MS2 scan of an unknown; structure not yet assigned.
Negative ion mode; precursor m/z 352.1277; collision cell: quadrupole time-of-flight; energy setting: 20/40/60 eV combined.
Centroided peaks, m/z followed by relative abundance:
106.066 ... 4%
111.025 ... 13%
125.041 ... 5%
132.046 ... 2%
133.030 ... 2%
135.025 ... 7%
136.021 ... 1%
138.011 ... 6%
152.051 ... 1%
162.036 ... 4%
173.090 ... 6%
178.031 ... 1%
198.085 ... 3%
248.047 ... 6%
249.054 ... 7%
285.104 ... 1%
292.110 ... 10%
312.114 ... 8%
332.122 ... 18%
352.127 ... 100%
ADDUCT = [M-H]-
FORMULA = C17H18F3N3O2
SMILES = CC(C)Cn1ncc(C(=O)NC2COc3cccc(F)c32)c1C(F)F
